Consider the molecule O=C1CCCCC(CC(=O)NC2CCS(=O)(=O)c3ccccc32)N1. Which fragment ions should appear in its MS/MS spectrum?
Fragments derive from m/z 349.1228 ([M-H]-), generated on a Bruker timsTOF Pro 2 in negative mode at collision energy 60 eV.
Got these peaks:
77.0404[57] <C6H5->,102.0356[74] <C7H4N->,120.0447[48] <C7H6NO->,131.0375[54] <C8H5NO->,133.0654[100] <C9H9O->,141.0018[54] <C6H5O2S->,144.0817[89] <C10H10N->,179.0163[47] <C9H7O2S->.
Collision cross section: 183.3
